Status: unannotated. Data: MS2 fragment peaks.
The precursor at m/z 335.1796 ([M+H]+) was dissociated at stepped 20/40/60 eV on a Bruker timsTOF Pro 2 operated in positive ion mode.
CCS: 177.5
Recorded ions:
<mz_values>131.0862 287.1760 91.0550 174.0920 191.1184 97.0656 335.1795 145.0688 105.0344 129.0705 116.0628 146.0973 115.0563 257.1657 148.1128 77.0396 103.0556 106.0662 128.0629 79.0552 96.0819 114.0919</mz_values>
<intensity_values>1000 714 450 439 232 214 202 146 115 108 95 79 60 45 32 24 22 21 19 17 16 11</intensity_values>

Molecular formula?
C18H26N2O2S
In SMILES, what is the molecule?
CSC1(CNC(=O)N2CCCC2c2ccccc2)CCOCC1
